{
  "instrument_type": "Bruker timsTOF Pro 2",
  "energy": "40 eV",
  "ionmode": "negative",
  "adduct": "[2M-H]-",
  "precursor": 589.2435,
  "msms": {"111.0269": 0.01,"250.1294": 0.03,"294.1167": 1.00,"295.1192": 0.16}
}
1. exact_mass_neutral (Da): 295.1242
2. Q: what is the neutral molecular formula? C15H21NO3S
3. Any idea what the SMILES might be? Cc1scc(C(=O)N2CCCC(CCC(=O)O)C2)c1C
